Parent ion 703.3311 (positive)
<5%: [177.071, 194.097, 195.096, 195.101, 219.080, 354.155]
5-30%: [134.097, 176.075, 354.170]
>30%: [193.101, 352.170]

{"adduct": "[2M+H]+", "formula": "C17H25N3O3S", "fragments": "219.080 C8H15N2O3S+; 176.075 C7H14NO2S+; 134.097 C9H12N+", "rdbe": "7", "smiles": "CS(=O)(=O)N1CCC(CNC(=O)NC2Cc3ccccc3C2)CC1", "name": "3-(2,3-dihydro-1H-inden-2-yl)-1-[(1-methanesulfonylpiperidin-4-yl)methyl]urea", "instrument": "Bruker timsTOF Pro 2", "collision_energy": "40 eV", "ccs": "257.9"}
